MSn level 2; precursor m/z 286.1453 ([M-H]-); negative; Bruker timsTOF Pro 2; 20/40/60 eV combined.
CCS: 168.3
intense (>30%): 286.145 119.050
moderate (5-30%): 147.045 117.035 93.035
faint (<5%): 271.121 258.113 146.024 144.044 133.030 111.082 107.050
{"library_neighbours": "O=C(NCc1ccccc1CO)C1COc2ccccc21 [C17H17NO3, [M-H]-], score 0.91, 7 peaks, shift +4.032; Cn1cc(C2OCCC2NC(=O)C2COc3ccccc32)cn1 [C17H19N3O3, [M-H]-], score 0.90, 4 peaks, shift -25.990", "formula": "C17H21NO3", "groups": "amide; alcohol; benzene ring", "smiles": "O=C(NCC1(C2(O)CCC2)CC1)C1COc2ccccc21"}
